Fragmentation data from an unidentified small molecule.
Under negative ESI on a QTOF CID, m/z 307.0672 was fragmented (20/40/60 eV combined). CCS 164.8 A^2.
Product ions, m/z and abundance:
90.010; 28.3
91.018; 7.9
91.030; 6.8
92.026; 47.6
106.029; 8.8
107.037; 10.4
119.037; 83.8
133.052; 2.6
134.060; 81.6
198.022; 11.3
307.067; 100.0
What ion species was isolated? [M-H]-. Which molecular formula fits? C13H13FN4O2S. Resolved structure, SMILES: CCn1ncc(C#N)c1NS(=O)(=O)Cc1cccc(F)c1.
